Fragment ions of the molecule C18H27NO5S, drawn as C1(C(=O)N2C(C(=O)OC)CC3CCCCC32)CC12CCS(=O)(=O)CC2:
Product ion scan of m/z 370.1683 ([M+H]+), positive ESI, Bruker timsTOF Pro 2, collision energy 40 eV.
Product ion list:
strong (>30%): 93.070 124.112 184.134
medium (5-30%): 77.039 88.040 91.055 159.048
weak (<5%): 81.071 107.086 187.043 310.148
